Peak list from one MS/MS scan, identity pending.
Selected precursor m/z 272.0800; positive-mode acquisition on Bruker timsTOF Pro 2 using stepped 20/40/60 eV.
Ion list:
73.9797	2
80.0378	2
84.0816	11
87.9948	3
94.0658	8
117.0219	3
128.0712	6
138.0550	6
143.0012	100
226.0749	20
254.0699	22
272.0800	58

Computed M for [M+H]+: 272.0800 - 1.0073 = 271.0727
Of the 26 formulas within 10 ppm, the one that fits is C11H14ClN3O3 (+1.3 ppm, RDBE 6).
Major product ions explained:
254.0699 C11H13ClN3O2+, loss of water (H2O)
226.0749 C10H13ClN3O+, loss of formic acid (or H2O + CO) (CH2O2)
143.0012 C5H4ClN2O+, loss of C6H11NO2
138.0550 C7H8NO2+, loss of C4H7ClN2O
128.0712 C6H10NO2+, loss of C5H5ClN2O
94.0658 C6H8N+, loss of C5H7ClN2O3
84.0816 C5H10N+, loss of C6H5ClN2O3; tetrahydropyridinium (piperidine type)
Conclusion: 1-(4-chloro-1-methyl-1H-pyrazole-5-carbonyl)piperidine-3-carboxylic acid, C11H14ClN3O3, Cn1ncc(Cl)c1C(=O)N1CCCC(C(=O)O)C1.
